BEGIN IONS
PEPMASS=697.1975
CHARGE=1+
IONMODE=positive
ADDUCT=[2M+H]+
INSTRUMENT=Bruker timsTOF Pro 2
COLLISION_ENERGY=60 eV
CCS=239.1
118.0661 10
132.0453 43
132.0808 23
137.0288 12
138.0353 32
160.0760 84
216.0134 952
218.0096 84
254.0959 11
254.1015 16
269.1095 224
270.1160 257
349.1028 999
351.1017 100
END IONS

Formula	C17H17FN2O3S
Smiles	CS(=O)(=O)Nc1cc(C(=O)N2CCCc3ccccc32)ccc1F
